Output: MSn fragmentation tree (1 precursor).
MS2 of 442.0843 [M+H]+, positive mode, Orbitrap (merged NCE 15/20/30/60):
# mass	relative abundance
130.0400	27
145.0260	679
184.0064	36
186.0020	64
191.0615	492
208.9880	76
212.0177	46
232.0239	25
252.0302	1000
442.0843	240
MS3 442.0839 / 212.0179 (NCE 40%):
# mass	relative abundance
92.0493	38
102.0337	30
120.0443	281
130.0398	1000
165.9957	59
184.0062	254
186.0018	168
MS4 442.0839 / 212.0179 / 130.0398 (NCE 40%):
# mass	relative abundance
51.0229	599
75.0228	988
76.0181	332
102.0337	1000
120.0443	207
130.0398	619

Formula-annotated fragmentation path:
C19H16F4N3O3S+, minus C10H9F3N2O gives C9H7FNO2S+
Q: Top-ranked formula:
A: C19H15F4N3O3S
Q: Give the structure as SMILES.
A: O=S(=O)(NCCOc1ccc(-c2ccc(F)cc2)nn1)c1ccccc1C(F)(F)F
